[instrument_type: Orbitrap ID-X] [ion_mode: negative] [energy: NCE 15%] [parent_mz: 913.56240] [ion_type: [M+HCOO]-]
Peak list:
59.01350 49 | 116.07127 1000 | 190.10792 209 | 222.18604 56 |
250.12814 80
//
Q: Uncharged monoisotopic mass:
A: 868.5660
Q: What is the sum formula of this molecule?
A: C46H80N2O13
Q: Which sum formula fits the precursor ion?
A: C47H81N2O15-
Q: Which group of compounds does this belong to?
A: Organooxygen compounds / Carbohydrates and carbohydrate conjugates
Q: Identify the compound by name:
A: Tilmicosin
Q: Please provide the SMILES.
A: CCC1OC(=O)CC(O)C(C)C(OC2OC(C)C(O)C(N(C)C)C2O)C(CCN2CC(C)CC(C)C2)CC(C)C(=O)C=CC(C)=CC1COC1OC(C)C(O)C(OC)C1OC
